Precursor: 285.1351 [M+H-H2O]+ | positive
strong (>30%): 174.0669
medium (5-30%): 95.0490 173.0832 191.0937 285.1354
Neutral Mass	302.1379
Formula	C15H18N4O3
Smiles	C1(C(=O)O)CCCC1NC(=O)c1cnn2c(C)cc(C)nc12
Instrument	Bruker timsTOF Pro 2
Collision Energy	20 eV
Ccs	161.6
